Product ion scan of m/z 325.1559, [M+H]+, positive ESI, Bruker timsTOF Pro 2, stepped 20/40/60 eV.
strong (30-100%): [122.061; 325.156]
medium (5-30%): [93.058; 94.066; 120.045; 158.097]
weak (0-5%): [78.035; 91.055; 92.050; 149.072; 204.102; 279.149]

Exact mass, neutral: 324.1474
Deduce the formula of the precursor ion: C19H21N2O3+
Formula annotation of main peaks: 204.102 C12H14NO2+, 158.097 C11H12N+, 122.061 C7H8NO+, 120.045 C7H6NO+, 94.066 C6H8N+, 93.058 C6H7N+, 92.050 C6H6N+
Deduce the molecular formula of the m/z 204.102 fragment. C12H14NO2+
Loss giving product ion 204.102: C7H7NO
Proposed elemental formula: C19H20N2O3
Index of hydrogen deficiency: 11
Functional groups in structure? carboxylic acid; amide; benzene ring; pyridine; piperidine
Molecular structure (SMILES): Cc1ccc(C(=O)N2CCC(C(=O)O)(c3ccccc3)CC2)cn1
